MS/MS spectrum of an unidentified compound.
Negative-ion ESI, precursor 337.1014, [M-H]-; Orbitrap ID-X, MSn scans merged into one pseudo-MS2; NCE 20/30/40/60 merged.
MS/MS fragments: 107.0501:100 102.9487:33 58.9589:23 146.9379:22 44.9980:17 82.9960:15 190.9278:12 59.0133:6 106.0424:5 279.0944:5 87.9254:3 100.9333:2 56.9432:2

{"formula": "C19H18N2O2S", "smiles": "n1cc(CNC(=O)COc2ccccc2C)cc(-c2ccsc2)c1"}
